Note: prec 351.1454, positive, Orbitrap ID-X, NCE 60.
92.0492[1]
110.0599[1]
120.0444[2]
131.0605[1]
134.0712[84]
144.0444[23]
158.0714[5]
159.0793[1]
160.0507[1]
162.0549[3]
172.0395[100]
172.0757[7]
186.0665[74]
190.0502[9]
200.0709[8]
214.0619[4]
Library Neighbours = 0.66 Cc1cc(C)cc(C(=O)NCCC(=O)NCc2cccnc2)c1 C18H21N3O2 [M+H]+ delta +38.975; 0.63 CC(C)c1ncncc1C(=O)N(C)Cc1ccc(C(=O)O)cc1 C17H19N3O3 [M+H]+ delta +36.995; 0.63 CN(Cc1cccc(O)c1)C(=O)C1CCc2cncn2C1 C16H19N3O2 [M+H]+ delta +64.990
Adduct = [M+H]+
Candidate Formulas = C19H18N4O3 (+0.7 ppm), C17H20F2N4S (+1.3 ppm), C16H19FN4O4 (-2.6 ppm), C13H19N8O2P (+3.6 ppm), C14H27ClN4S2 (+4.4 ppm); 36 CHNOPSFCl formulas within 5 ppm
Formula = C19H18N4O3
Fragments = 186.0665 C10H8N3O+, 172.0395 C10H6NO2+, 134.0712 C7H8N3+
Name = N-(2-ethoxyphenyl)-4-oxo-1,2,3,4-tetrahydropyrimido[1,2-a]benzimidazole-2-carboxamide
Smiles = CCOc1ccccc1NC(=O)C1CC(=O)n2c(nc3ccccc32)N1
